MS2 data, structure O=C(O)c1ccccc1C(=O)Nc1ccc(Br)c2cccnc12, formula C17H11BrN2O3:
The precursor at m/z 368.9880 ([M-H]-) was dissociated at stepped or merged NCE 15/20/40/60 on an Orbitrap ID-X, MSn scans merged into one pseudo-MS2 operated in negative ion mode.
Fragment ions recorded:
78.918:100 220.971:27 324.996:7
